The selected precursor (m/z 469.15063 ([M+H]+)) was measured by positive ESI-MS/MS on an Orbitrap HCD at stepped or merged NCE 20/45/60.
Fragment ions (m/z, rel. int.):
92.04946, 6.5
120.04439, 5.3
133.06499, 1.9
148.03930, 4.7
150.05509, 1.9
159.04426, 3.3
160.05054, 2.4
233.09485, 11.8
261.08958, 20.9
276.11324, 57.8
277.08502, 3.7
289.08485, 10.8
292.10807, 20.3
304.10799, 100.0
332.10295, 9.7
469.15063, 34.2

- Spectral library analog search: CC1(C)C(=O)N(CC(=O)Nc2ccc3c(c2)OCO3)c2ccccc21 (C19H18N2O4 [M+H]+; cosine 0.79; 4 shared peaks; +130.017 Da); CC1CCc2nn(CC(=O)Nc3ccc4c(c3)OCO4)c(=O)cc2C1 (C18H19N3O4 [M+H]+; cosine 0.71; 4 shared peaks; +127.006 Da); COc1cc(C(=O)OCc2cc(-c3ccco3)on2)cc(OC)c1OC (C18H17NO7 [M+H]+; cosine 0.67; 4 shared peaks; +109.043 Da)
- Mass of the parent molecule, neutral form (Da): 468.1434
- Which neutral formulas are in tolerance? C26H20N4O5 (0.0 ppm), C20H25ClF4N2O4 (-1.2 ppm), C28H30Cl2S (-2.5 ppm), C19H25FN6O3S2 (+4.3 ppm); 171 CHNOPSFCl formulas within 5 ppm
- Molecular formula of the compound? C26H20N4O5
- Any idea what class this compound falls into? Diazines / Pyrimidines and pyrimidine derivatives
- What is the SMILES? COc1ccc(-c2cc(=O)n3c4ccccc4n(CC(=O)Nc4ccc5c(c4)OCO5)c3n2)cc1
- Can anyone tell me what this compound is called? N-(1,3-benzodioxol-5-yl)-2-[2-(4-methoxyphenyl)-4-oxopyrimido[1,2-a]benzimidazol-10(4H)-yl]acetamide
